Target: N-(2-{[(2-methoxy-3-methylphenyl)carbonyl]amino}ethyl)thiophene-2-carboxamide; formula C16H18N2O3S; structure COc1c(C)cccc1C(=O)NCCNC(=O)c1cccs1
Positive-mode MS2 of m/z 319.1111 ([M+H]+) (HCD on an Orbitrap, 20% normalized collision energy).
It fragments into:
149.0596 [100] C9H9O2+; 153.0480 [3] C7H9N2S+; 154.0320 [6] C7H8NOS+; 191.1178 [6] C11H15N2O+; 319.1111 [15] C16H19N2O3S+
